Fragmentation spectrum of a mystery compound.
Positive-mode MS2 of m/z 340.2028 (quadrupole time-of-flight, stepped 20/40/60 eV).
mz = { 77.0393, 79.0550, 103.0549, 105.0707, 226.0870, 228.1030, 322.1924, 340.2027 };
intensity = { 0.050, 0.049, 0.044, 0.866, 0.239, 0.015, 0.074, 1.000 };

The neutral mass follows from [M+H]+ as 340.2028 - 1.0073 = 339.1955 Da.
29 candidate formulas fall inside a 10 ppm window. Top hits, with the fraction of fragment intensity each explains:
C13H25N9S +0.5 ppm, 94%
C20H25N3O2 +2.5 ppm, 100%
C15H26ClN7 +5.0 ppm, 94%
C13H25N9S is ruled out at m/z 322.1924, a fragment that C20H25N3O2 explains as C20H24N3O+.
Formula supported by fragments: C20H25N3O2, +2.5 ppm, RDBE 10.
Main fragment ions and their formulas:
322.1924 C20H24N3O+, loss of water (H2O)
226.0870 C14H12NO2+, loss of C6H14N2
105.0707 C8H9+, loss of C12H17N3O2
79.0550 C6H7+, loss of C14H19N3O2
77.0393 C6H5+, loss of C14H21N3O2; phenyl
Correct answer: CNCC1CCN(C(=O)c2cccn(Cc3cccc(C)c3)c2=O)C1 with formula C20H25N3O2
Isomers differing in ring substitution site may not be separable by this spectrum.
